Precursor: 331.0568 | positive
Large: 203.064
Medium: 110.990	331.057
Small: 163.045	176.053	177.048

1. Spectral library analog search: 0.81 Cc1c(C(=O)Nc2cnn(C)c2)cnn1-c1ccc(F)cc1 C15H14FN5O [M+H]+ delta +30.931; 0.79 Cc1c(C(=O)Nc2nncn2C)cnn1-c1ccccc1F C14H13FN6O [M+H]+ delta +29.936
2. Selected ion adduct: [M+H]+
3. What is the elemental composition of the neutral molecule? C16H14N2O2S2
4. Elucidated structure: Cc1cccc2sc(N3CC(OC(=O)c4ccsc4)C3)nc12
5. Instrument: Orbitrap ID-X
6. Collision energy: NCE 30%
